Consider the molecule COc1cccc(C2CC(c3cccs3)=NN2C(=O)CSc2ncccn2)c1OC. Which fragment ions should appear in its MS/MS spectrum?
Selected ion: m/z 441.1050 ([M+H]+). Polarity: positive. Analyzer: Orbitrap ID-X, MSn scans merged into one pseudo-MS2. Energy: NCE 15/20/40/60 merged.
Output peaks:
big peaks [over 30%] at m/z 289.1006 [C15H17N2O2S+], 153.0116 [C6H5N2OS+], 125.0166 [C5H5N2S+], 98.0058.
mid-size peaks [5 to 30%] at m/z 272.0740 [C15H14NO2S+], 257.0505, 256.0427 [C14H10NO2S+], 228.0478 [C13H10NOS+], 166.0862 [C9H12NO2+], 149.0470, 137.0596 [C8H9O2+], 126.0370 [C6H8NS+], 124.0214 [C6H6NS+], 113.0166 [C4H5N2S+], 97.0395, 84.9854, 71.9901 [C2H2NS+], 42.0338 [C2H4N+].
small peaks [up to 5%] at m/z 175.0753 [C11H11O2+], 44.9793 [CHS+].
